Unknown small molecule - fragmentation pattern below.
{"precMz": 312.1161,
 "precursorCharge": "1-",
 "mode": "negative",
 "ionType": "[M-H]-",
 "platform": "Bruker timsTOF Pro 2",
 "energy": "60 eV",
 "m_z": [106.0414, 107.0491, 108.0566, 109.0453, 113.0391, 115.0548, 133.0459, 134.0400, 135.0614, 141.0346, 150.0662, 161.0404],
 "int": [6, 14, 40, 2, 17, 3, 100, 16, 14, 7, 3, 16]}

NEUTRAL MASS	313.1227
PRECURSOR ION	C17H15FN3O2-
FRAGMENTS	133.0459 C9H6F-; 113.0391 C9H5-; 108.0566 C5H6N3-
FORMULA	C17H16FN3O2
RDBE	11
GROUPS	amide; benzene ring; pyridine; aryl fluoride
SMILES	CC(=O)Nc1ccc(NC(=O)C2CC2c2ccc(F)cc2)nc1
